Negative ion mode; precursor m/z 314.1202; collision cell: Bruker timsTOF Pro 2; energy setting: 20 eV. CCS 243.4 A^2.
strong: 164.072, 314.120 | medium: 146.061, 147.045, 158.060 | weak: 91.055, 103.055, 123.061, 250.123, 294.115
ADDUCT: [M-H]-
FORMULA: C18H18FNO3
FRAGMENTS: 164.072 C9H10NO2-, 158.060 C10H8NO-, 147.045 C9H7O2-, 146.061 C9H8NO-, 123.061 C8H8F-
SMILES: CC(C(=O)NC(Cc1ccccc1)C(=O)O)c1ccccc1F
